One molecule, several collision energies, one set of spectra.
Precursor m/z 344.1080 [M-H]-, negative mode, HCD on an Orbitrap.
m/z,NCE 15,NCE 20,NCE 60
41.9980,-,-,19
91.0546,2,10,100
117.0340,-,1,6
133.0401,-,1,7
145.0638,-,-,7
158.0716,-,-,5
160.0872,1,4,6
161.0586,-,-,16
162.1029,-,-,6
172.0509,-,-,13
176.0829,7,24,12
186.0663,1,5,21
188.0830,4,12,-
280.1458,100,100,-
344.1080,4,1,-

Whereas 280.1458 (C17H18N3O-) is the most intense fragment under gentle conditions, 91.0546 (C7H7-) prevails under harsh ones.
Fragments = 280.1458 C17H18N3O-; 188.0830 C10H10N3O-; 91.0546 C7H7-; 41.9980 CNO-
Formula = C17H19N3O3S
Smiles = Cc1cc2c(cc1NC(=O)Cc1ccccc1)N(C)S(=O)(=O)N2C
